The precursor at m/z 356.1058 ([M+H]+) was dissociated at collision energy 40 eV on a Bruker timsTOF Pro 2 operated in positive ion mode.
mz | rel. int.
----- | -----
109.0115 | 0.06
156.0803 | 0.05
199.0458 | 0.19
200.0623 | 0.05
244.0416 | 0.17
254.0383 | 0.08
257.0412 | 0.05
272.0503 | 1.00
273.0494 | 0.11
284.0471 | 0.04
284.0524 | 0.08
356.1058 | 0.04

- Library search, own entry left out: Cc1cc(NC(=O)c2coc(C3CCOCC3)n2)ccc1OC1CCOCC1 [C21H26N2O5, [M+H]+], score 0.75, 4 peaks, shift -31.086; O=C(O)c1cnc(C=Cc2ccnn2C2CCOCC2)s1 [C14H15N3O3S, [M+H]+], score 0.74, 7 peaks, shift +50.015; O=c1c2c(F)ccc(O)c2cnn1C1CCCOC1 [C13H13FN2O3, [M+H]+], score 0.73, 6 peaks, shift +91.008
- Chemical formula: C18H17N3O3S
- Major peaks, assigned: 272.0503 C13H10N3O2S+, 254.0383 C13H8N3OS+
- Can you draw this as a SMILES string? O=C(O)c1ccc2nc(C=Cc3ccnn3C3CCOCC3)sc2c1
